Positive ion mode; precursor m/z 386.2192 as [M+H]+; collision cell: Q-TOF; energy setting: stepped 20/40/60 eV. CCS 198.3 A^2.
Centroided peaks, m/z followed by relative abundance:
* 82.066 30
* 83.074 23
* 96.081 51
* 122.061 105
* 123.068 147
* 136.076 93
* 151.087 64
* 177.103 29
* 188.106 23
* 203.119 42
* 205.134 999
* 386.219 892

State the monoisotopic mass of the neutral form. 385.2114. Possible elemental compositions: C11H29FN9O3P (+1.1 ppm), C20H27N5O3 (+1.4 ppm), C19H32ClN3O3 (-3.4 ppm), C16H33ClFN3O4 (-6.3 ppm), C18H26F3N5O (+7.7 ppm); 51 CHNOPSFCl formulas within 10 ppm. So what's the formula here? C20H27N5O3. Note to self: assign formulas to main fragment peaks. 205.134 C12H17N2O+; 151.087 C8H11N2O+; 136.076 C8H10NO+; 122.061 C7H8NO+; 96.081 C6H10N+. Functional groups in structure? alcohol; methoxy; tertiary amine; pyridine; piperidine; pyrrolidine. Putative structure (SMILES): c1cnc(CN2CCCC(n3ncc(N4CCC(O)C4)cc3=O)C2)cc1OC.
